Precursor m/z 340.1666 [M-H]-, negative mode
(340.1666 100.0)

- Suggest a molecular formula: C19H23N3O3
- Instrument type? Orbitrap ID-X
- Collision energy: 20% (normalized)
